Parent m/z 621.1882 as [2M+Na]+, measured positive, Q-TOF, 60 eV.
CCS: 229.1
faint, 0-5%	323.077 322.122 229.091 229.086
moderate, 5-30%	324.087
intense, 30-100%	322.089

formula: C14H18FNO3S
smiles: CCS(=O)(=O)CC(=O)N1CCCC1c1cccc(F)c1
